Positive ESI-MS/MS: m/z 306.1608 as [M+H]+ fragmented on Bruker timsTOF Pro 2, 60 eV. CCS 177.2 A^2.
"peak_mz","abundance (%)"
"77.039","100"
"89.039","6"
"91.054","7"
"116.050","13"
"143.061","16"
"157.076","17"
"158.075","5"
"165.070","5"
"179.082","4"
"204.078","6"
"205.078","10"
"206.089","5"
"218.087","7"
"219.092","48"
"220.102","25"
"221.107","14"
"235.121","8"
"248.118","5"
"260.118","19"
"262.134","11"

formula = C19H19N3O
smiles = Cc1cccc(-c2nc(N3CCOCC3)nc3ccccc23)c1
